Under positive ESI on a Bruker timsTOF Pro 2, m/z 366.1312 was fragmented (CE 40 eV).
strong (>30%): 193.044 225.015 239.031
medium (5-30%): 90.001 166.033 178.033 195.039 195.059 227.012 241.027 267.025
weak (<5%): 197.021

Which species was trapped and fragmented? [M+H]+. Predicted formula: C17H23N3O2S2. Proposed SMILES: Cc1sc2nc(CSCC(=O)NC3CCCCC3)[nH]c(=O)c2c1C.
